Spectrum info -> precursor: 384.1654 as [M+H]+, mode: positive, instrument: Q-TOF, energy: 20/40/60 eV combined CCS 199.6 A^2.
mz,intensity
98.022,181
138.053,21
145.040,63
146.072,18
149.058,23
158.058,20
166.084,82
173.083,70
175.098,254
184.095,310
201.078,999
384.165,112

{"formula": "C17H20F3N5O2", "fragments": "184.095 C7H13F3NO+, 175.098 C9H11N4+, 98.022 C2H3F3N+", "name": "1-[4-(1-methyl-1H-1,2,4-triazol-3-yl)phenyl]-3-[1,1,1-trifluoro-3-(oxolan-2-yl)propan-2-yl]urea", "smiles": "Cn1cnc(-c2ccc(NC(=O)NC(CC3CCCO3)C(F)(F)F)cc2)n1"}
